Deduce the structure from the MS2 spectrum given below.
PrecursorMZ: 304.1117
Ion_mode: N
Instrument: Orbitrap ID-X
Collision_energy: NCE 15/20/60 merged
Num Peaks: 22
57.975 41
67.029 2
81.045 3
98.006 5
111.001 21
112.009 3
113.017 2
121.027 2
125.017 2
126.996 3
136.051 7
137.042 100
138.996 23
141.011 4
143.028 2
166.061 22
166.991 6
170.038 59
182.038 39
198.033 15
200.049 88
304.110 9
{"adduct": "[M-H]-", "neutral_mass": "305.1198", "precursor_ion": "C15H18N3O2S-", "fragments": "200.049 C7H10N3O2S-, 198.033 C7H8N3O2S-, 182.038 C7H8N3OS-, 170.038 C6H8N3OS-, 166.061 C7H8N3O2-, 138.996 C5H3N2OS-, 137.042 C8H9S-, 111.001 C4H3N2S-", "formula": "C15H19N3O2S", "rdbe": "8", "groups": "amide; alcohol; thioether; benzene ring; imidazole", "smiles": "CNC(=O)Cn1c(CO)cnc1SCc1ccccc1C"}
